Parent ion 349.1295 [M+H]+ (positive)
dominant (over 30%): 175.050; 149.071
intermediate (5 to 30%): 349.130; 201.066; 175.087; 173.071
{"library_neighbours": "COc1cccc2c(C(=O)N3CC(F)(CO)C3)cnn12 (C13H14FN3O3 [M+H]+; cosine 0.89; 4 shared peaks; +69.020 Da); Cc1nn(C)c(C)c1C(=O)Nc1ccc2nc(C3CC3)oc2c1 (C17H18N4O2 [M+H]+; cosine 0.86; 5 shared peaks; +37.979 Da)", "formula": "C19H16N4O3", "precursor_ion": "C19H17N4O3+", "groups": "amide; benzene ring; imidazole", "smiles": "Cc1ccc(NC(=O)c2ccc3[nH]c(=O)n(C)c3c2)cc1-c1ncco1", "instrument": "Orbitrap ID-X", "collision_energy": "30% (normalized)"}
